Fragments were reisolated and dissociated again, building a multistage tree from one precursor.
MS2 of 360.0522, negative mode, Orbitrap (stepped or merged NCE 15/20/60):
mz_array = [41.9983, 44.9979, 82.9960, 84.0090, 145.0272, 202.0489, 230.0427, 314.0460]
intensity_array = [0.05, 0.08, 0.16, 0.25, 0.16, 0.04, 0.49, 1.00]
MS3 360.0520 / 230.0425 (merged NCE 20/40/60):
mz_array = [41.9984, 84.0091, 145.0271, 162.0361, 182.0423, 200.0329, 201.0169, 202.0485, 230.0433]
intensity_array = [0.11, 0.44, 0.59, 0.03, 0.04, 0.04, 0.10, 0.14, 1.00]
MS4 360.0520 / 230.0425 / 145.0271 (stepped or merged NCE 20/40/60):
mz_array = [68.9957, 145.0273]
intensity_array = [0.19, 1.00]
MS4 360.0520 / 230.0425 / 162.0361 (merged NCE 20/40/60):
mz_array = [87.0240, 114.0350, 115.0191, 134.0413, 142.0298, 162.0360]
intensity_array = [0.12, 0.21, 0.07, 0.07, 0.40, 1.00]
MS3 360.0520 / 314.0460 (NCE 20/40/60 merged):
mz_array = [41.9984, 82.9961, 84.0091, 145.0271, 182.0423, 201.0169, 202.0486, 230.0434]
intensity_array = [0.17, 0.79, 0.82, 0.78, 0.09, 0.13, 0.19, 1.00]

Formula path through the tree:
C15H13F3NO4S-, minus CH2O2 gives C14H11F3NO2S-
Question: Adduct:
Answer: [M+HCOO]-
Question: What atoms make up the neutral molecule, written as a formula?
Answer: C14H12F3NO2S
Question: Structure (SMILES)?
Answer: O=C(NCC(O)c1cccs1)c1cccc(C(F)(F)F)c1
